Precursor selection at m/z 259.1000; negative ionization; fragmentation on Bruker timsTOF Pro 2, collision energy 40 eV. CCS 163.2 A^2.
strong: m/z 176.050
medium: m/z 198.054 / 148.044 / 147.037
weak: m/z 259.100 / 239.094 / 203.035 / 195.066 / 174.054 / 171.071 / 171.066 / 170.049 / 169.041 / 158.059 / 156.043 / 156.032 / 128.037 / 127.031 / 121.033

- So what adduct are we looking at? [M-H]-
- Formula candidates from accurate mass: C13H13FN4O (-0.2 ppm), C5H15ClF2N8 (-1.3 ppm), C10H14F2N4O2 (-4.6 ppm); 20 CHNOPSFCl formulas within 10 ppm
- Elemental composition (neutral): C13H13FN4O
- Give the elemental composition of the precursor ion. C13H12FN4O-
- Fragment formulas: 239.094 C13H11N4O-, 198.054 C10H6N4O-, 147.037 C8H4FN2-, 121.033 C7H4FN-
- Proposed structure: O=C(CC1CC1)Nc1ccc(-c2nc[nH]n2)cc1F
